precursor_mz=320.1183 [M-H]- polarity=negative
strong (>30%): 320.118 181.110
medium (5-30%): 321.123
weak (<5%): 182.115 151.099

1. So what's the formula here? C14H19N5O2S
2. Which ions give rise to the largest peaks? 181.110 C8H13N4O-
3. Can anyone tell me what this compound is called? 1-[2-(3-ethyl-1H-1,2,4-triazol-5-yl)morpholin-4-yl]-3-(1,3-thiazol-4-yl)propan-1-one
4. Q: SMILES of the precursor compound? CCc1n[nH]c(C2CN(C(=O)CCc3cscn3)CCO2)n1
5. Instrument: Bruker timsTOF Pro 2
6. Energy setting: 20 eV
7. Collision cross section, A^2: 186.5
